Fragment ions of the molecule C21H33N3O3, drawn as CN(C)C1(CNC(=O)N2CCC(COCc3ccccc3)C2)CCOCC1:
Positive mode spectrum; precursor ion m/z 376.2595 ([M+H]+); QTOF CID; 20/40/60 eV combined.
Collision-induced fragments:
peak 91.0550 / 100
peak 97.0655 / 5
peak 100.0764 / 4
peak 128.0712 / 12
peak 174.1284 / 4
peak 185.1292 / 23
peak 192.1389 / 34
peak 218.1186 / 5
peak 331.2026 / 41
peak 376.2607 / 66
